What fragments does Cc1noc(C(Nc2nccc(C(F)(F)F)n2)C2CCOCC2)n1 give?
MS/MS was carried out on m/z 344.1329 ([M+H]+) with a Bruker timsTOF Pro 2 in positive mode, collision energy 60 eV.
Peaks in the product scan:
214.058 ; intensité 252 = C9H7F3N3+ / 194.053 ; intensité 288 = C9H6F2N3+ / 176.043 ; intensité 953 = C6H5F3N3+ / 173.021 ; intensité 597
164.043 ; intensité 665 = C5H5F3N3+ / 156.037 ; intensité 344 = C6H4F2N3+ / 145.027 ; intensité 999 / 144.037 ; intensité 940 = C5H4F2N3+
117.026 ; intensité 404 / 97.065 ; intensité 664 = C6H9O+ / 79.054 ; intensité 346 = C6H7+ / 77.038 ; intensité 374 = C6H5+
CCS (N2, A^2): 173.6
